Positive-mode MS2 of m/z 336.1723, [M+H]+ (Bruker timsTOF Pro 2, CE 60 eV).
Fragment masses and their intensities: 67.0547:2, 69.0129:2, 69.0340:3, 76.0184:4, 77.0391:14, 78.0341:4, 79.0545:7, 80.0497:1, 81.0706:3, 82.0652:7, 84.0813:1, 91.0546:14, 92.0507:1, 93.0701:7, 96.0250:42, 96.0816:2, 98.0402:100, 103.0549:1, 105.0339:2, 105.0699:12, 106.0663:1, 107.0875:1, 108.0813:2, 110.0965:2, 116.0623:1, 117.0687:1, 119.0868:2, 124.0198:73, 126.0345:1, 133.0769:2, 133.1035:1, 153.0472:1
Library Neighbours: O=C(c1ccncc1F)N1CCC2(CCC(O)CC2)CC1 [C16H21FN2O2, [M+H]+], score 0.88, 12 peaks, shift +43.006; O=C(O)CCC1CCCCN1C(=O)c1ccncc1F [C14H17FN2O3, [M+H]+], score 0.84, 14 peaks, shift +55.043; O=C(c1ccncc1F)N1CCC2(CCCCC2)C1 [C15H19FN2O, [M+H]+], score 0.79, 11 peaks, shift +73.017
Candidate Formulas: C17H22FN3O3 (+1.5 ppm), C14H27Cl2N5 (+2.0 ppm), C17H25N3O2S (-5.1 ppm); 34 CHNOPSFCl formulas within 10 ppm
Formula: C17H22FN3O3
Fragments: 124.0198 C6H3FNO+; 98.0402 C5H5FN+; 96.0250 C5H3FN+; 91.0546 C7H7+; 77.0391 C6H5+
Groups: amide; pyridine; piperidine; aryl fluoride
Smiles: c1(C(=O)N2CCC(CC3OCCC3C(N)=O)CC2)ccncc1F
